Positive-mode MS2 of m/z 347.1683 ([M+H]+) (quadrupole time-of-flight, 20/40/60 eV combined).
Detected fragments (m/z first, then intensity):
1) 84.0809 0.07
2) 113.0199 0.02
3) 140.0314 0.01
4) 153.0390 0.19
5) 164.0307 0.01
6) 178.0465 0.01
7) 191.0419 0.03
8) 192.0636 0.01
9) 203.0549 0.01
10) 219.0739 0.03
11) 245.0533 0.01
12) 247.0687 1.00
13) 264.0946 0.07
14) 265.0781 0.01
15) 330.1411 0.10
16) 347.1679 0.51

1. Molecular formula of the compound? C18H20F2N4O
2. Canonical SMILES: c1cc(-n2nc(C(=O)N3CCC(N)CC3)c3c2CCC3)cc(F)c1F
3. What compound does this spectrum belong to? 1-[1-(3,4-difluorophenyl)-1H,4H,5H,6H-cyclopenta[c]pyrazole-3-carbonyl]piperidin-4-amine
